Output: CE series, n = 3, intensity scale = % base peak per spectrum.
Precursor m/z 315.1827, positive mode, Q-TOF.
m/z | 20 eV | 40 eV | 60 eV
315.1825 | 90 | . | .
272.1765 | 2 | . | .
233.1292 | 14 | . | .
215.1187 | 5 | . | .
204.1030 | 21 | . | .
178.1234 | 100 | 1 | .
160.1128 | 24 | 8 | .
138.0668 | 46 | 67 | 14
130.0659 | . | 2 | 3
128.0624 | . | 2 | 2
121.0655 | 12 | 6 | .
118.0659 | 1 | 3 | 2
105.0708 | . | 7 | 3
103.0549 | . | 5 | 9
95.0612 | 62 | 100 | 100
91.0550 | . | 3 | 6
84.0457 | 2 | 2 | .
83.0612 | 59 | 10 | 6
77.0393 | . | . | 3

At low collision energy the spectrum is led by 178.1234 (C11H16NO+); at high energy, 95.0612 (C5H7N2+) takes over.
Ion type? [M+H]+
Chemical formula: C17H22N4O2
SMILES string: CC1CN(C(=O)NCc2cnn(C)c2)CC(c2ccccc2)O1
